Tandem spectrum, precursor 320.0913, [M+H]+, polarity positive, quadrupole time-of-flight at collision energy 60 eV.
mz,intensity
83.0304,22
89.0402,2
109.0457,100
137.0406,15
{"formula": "C14H13F4NO3", "fragments": "137.0406 C5H7F2O2+; 109.0457 C4H7F2O+", "smiles": "Cc1c(F)cccc1C(=O)N1CCC(C(=O)O)(C(F)(F)F)C1"}
